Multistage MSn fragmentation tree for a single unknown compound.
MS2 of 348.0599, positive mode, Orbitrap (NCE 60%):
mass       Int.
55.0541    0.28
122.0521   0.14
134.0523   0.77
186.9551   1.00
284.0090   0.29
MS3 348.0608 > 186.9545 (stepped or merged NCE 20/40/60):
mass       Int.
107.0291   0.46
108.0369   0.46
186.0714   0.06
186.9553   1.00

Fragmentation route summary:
C14H20BrFNO3+ -(C7H15NO3)-> C7H5BrF+
adduct	[M+H]+
formula	C14H19BrFNO3
smiles	CC(O)(CN1CC(O)CC1CO)c1ccc(Br)cc1F
name	(3R,5S)-1-[2-(4-bromo-2-fluorophenyl)-2-hydroxypropyl]-5-(hydroxymethyl)pyrrolidin-3-ol
